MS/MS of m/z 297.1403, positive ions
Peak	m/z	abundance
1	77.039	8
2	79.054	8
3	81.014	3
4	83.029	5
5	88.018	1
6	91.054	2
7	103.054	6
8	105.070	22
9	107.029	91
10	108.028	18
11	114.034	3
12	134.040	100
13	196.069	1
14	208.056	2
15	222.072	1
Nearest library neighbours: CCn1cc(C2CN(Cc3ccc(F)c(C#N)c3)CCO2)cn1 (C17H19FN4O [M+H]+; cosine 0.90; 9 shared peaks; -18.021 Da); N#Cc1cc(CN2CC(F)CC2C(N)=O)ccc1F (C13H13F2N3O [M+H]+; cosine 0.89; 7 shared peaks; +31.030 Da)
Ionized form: [M+H]+
Neutral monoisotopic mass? 296.1325
Formula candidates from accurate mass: C18H17FN2O (+1.8 ppm), C16H22FO2P (-3.8 ppm), C14H26Cl2O2 (+6.9 ppm); 28 CHNOPSFCl formulas within 10 ppm
Give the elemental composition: C18H17FN2O
Diagnostic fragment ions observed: 91.054 = benzyl/tropylium, 77.039 = phenyl
Please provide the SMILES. Cc1ccc(CC(=O)N(C)Cc2cc(C#N)ccc2F)cc1
Identify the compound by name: N-[(5-cyano-2-fluorophenyl)methyl]-N-methyl-2-(4-methylphenyl)acetamide
Instrument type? Bruker timsTOF Pro 2
Energy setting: 60 eV
Collision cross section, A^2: 173.4
